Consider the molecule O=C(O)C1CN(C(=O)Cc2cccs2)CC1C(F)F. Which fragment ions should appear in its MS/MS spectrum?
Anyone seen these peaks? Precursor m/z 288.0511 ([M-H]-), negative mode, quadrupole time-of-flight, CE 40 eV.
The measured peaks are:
(95.014 43)
(96.003 317)
(96.045 29)
(97.011 690)
(100.056 167)
(107.037 58)
(118.030 28)
(122.007 671)
(124.040 449)
(144.046 999)
(152.018 52)
(164.053 697)
Ion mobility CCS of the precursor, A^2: 165.1
